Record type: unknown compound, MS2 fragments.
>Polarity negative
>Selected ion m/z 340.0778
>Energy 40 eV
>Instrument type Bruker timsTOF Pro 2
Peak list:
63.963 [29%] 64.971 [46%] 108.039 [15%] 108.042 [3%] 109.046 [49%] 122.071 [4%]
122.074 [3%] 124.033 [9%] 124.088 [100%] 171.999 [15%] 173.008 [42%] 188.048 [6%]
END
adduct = [M-H]-
formula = C14H16FN3O4S
smiles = CCN(c1cnn(C)c1)S(=O)(=O)c1cc(F)c(C)c(C(=O)O)c1
